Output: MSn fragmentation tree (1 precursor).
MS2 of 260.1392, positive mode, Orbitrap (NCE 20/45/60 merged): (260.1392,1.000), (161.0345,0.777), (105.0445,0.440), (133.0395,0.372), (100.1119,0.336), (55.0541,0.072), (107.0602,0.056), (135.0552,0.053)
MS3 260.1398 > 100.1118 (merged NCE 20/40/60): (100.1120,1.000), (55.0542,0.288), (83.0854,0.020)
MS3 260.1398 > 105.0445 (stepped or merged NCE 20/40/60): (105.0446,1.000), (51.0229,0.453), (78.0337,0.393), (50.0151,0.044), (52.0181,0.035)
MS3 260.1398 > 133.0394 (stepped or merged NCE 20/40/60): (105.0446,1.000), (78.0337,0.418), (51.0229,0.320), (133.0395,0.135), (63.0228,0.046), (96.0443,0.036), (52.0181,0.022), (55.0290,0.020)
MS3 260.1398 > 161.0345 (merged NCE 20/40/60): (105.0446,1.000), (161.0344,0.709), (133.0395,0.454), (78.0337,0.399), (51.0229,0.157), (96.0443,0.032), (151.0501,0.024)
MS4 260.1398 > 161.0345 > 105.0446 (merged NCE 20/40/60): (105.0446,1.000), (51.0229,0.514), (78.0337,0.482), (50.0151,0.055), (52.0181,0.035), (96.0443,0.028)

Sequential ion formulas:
C14H18N3O2+ -(C8H4N2O2)-> C6H14N+
C14H18N3O2+ -(C8H13NO2)-> C6H5N2+
C14H18N3O2+ -(C7H13NO)-> C7H5N2O+
C14H18N3O2+ -(C6H13N)-> C8H5N2O2+ -(C2O2)-> C6H5N2+
1. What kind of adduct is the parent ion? [M+H]+
2. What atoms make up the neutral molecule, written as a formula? C14H17N3O2
3. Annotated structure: O=C1Cc2c(C(=O)N3CCCCCC3)ccnc2N1
